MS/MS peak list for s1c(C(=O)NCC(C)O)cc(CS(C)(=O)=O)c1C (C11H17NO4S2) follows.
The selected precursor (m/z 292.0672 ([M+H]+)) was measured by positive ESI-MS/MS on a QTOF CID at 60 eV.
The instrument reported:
m/z: 77.039 intensity: 3, m/z: 84.003 intensity: 4, m/z: 94.995 intensity: 4 label: C5H3S+, m/z: 109.011 intensity: 26 label: C6H5S+, m/z: 110.019 intensity: 100 label: C6H6S+, m/z: 137.006 intensity: 6 label: C7H5OS+, m/z: 138.013 intensity: 5 label: C7H6OS+
Ion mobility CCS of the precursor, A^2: 167.7
